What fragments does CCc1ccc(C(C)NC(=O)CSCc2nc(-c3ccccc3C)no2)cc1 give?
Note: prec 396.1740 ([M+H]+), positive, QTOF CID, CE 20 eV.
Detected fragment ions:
peaks <- data.frame(m_z = c(104.017, 105.070, 132.012, 133.102, 264.081),
  rel = c(33, 45, 59, 1000, 43),
  annotation = c("C3H6NOS+", "C8H9+", NA, "C10H13+", NA))
Collision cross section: 198.6
